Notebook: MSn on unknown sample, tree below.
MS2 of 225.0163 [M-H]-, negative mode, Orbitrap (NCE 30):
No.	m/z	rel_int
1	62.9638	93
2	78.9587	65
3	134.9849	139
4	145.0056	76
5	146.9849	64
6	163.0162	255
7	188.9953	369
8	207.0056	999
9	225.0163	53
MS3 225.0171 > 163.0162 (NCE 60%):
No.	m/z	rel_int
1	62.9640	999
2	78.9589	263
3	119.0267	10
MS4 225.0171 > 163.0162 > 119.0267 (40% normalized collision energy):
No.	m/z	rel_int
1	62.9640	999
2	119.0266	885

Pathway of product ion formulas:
C6H10O7P- -(CH2O3)-> C5H8O4P- -(CO2)-> C4H8O2P-
{"formula": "C6H11O7P", "class": "Carboxylic acids and derivatives / Dicarboxylic acids and derivatives", "smiles": "O=C(O)CCC(CP(=O)(O)O)C(=O)O"}
